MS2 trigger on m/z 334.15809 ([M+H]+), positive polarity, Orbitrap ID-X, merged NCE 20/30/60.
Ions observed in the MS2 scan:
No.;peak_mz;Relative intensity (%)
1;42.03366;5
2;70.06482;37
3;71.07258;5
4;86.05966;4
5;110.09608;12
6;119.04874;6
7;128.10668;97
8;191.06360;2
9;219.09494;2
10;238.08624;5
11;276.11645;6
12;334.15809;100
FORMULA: C17H23N3O2S
SMILES: CC1CN(CC(=O)Nc2sc3c(c2C#N)CCCC3)CC(C)O1
